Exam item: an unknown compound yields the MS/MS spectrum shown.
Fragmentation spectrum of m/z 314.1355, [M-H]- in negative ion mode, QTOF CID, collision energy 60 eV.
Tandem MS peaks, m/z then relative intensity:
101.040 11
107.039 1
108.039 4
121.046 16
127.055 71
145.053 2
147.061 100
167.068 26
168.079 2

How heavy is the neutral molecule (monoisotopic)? 315.1446. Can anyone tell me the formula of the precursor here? C16H19F3NO2-. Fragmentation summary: 167.068 C10H9F2-; 147.061 C10H8F-; 127.055 C10H7-. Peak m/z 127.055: C10H7-. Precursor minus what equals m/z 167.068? C6H10FNO2. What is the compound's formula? C16H20F3NO2. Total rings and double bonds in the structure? 6. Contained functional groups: amide, benzene ring, trifluoromethyl. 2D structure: CC(C)(CNC(=O)C1CCOC1)c1ccc(C(F)(F)F)cc1.
